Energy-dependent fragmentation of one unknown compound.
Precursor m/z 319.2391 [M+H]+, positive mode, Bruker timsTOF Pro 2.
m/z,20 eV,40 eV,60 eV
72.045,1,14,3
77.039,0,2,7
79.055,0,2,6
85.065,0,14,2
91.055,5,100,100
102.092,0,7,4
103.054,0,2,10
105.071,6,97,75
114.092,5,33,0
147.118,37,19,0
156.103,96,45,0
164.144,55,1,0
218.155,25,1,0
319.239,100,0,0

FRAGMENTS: 218.155 C14H20NO+, 164.144 C11H18N+, 156.103 C8H14NO2+, 147.118 C11H15+, 114.092 C6H12NO+, 105.071 C8H9+, 103.054 C8H7+, 85.065 C5H9O+
FORMULA: C19H30N2O2
SMILES: N(CCC(=O)NC(C)C(C)(C)c1ccccc1)C(=O)C(C)(C)C
